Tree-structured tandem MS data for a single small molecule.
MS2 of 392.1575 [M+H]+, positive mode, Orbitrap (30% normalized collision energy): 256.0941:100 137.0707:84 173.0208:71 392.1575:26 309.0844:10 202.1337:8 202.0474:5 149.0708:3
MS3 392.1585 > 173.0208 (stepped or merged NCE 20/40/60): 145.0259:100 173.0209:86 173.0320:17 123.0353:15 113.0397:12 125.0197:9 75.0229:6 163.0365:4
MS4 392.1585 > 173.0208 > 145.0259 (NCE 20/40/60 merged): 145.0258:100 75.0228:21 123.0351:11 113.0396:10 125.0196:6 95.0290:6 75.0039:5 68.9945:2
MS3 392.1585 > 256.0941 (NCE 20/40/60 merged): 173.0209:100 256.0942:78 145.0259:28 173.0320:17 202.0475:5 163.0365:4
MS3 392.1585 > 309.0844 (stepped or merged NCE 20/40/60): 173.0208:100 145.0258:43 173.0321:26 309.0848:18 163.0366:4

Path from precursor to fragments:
C20H21F3N3O2+ -(C12H17N3O)-> C8H4F3O+ -(CO)-> C7H4F3+
C20H21F3N3O2+ -(C7H8N2O)-> C13H13F3NO+
Q: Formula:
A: C20H20F3N3O2
Q: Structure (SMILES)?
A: O=C(c1cccc(C(F)(F)F)c1)N1CCC(n2nc(C3CC3)ccc2=O)CC1
